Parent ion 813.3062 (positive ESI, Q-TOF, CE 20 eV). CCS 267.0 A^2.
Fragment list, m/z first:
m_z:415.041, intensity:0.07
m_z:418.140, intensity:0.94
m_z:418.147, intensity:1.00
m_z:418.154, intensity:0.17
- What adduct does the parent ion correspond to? [2M+Na]+
- Monoisotopic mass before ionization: 395.1569
- Composition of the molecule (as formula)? C18H20F3N5O2
